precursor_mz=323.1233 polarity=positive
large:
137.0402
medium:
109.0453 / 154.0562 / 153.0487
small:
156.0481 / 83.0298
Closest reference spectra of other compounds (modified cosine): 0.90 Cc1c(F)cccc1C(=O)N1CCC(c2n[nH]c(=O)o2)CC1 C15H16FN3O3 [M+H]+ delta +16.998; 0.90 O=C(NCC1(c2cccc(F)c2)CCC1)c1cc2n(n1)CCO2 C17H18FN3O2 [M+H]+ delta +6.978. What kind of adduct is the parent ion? [M+H]+. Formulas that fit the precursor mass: C10H19ClN6O4 (+1.2 ppm), C16H19FN2O2S (+2.8 ppm), C10H21F3N2O4S (-4.3 ppm), C14H23ClO6 (-7.1 ppm), C14H27O2PS2 (-9.3 ppm); 62 CHNOPSFCl formulas within 10 ppm. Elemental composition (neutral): C16H19FN2O2S. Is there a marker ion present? 109.0453 = fluorobenzyl. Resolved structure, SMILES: COC(C)c1nc(CN(C)C(=O)c2ccc(F)c(C)c2)cs1. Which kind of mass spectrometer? Bruker timsTOF Pro 2. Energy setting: 40 eV. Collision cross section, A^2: 175.8.
